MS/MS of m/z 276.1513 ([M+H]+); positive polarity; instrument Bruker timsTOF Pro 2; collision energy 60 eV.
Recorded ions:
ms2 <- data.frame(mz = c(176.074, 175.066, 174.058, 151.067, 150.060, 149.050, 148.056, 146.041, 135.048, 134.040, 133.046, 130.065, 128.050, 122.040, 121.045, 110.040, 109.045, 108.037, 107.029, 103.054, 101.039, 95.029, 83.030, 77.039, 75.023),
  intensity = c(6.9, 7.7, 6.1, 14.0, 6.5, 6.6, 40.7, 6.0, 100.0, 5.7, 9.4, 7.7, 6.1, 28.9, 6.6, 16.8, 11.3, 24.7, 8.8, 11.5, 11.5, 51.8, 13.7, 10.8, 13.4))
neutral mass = 275.1434
fragments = 175.066 C10H8FN2+, 109.045 C7H6F+, 95.029 C6H4F+, 77.039 C6H5+, 75.023 C6H3+
formula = C15H18FN3O
rdbe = 8
smiles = Cc1nn(-c2ccc(F)cc2)c(C)c1C(=O)NC(C)C
